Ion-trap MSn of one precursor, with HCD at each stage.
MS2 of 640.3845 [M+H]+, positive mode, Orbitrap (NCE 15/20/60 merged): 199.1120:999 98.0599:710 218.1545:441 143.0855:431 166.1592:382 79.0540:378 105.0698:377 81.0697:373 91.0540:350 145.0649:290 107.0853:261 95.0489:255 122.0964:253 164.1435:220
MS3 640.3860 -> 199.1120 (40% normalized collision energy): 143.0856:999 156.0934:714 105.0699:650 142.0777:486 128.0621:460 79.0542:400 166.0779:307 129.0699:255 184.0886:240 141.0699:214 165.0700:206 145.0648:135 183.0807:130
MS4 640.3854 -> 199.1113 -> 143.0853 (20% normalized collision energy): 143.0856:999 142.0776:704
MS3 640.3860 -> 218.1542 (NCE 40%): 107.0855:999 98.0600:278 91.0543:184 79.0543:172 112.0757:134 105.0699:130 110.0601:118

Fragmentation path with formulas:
C37H54NO8+ -(C23H34O7)-> C14H20NO+
Formula: C37H53NO8
Write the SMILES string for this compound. CON=C1CC2(CC3CC(CC=C(C)CC(C)C=CC=C4COC5C(O)C(C)=CC(C(=O)O3)C45O)O2)OC(C(C)=CC(C)C)C1C
What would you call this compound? Moxidectin
